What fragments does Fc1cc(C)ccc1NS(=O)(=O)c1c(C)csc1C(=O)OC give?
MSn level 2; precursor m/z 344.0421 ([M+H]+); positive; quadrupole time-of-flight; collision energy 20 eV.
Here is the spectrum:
    124.056(13)
    125.064(100)
    140.051(6)
    218.978(25)
    248.055(5)
    312.017(78)
Collision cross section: 180.7
